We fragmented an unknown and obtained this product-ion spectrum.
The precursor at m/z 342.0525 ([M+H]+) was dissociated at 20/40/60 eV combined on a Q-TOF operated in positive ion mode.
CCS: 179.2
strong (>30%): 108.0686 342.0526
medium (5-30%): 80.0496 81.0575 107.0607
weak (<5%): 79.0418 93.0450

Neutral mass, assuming [M+H]+: 342.0525 - 1.0073 = 341.0452 Da.
Mass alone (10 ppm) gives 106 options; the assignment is C14H10F3N3O2S, error +1.9 ppm, RDBE 10.
Reading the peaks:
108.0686 C6H8N2+, loss of C8H3F3NO2S
107.0607 C6H7N2+, loss of C8H4F3NO2S
80.0496 C5H6N+, loss of C9H5F3N2O2S
79.0418 C5H5N+, loss of C9H6F3N2O2S
The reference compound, Cc1cnccc1NS(=O)(=O)c1ccc(C#N)c(C(F)(F)F)c1, has the formula C14H10F3N3O2S.
